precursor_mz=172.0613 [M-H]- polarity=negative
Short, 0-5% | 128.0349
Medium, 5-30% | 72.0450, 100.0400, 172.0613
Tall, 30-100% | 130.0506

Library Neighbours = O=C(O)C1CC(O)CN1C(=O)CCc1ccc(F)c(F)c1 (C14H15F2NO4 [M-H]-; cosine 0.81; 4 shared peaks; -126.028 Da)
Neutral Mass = 173.0688
Formula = C7H11NO4
Precursor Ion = C7H10NO4-
Fragments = 130.0506 C5H8NO3-, 100.0400 C4H6NO2-, 72.0450 C3H6NO-
Rdbe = 3
Class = Amino acids, peptides, and analogues
Smiles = CC(=O)N1CC(O)CC1C(=O)O
Instrument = Orbitrap ID-X
Collision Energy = NCE 20
